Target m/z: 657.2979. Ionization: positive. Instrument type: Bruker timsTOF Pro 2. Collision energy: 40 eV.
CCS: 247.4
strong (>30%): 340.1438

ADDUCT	[2M+Na]+
NEUTRAL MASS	317.1540
FORMULA	C17H20FN3O2
PRECURSOR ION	C34H40F2N6NaO4+
RDBE	9
